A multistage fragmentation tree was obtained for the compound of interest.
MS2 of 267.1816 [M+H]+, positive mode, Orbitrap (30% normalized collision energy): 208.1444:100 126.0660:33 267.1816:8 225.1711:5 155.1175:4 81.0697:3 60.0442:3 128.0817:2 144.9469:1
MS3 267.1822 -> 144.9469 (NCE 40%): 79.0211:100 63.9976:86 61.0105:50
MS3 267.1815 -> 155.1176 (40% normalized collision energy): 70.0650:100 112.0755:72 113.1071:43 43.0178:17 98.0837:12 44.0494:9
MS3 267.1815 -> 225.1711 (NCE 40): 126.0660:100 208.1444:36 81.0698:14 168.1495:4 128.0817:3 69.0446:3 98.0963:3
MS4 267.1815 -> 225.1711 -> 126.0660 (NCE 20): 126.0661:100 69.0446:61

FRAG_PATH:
C13H23N4O2+ -(C2H2O)-> C11H21N4O+ -(C6H13N)-> C5H8N3O+
Formula	C13H22N4O2
Name	rac-N-[(1R,2R)-2-[(1,4-dimethyl-5-oxo-4,5-dihydro-1H-1,2,4-triazol-3-yl)methyl]cyclohexyl]acetamide
Smiles	CC(=O)NC1CCCCC1Cc1nn(C)c(=O)n1C
